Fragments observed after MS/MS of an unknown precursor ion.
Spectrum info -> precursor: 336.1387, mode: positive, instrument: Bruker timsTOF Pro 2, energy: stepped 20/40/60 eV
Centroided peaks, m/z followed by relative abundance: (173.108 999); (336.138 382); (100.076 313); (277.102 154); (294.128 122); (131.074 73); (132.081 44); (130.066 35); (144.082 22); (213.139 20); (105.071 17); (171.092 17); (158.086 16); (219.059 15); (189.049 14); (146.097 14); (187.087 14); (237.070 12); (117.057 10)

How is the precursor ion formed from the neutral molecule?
[M+H]+
Neutral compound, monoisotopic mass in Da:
335.1304
Which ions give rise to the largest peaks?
277.102 C14H17N2O2S+, 173.108 C11H13N2+, 100.076 C5H10NO+
Which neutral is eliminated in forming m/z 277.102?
C2H5NO
Neutral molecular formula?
C16H21N3O3S
Please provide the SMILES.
CC(=O)NCCCS(=O)(=O)c1nccn1-c1ccc(C)cc1C
